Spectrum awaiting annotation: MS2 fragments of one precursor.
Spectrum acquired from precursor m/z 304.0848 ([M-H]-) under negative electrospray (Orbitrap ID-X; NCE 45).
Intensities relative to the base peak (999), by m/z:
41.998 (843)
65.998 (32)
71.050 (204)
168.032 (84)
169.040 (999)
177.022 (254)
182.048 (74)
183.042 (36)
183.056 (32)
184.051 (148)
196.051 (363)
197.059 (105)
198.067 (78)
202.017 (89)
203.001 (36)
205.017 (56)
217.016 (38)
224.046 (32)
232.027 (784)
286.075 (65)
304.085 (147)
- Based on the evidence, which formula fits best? C15H16ClN3O2
- Suggested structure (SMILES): CCC1(O)CN(C(=O)c2cn[nH]c2-c2ccccc2Cl)C1
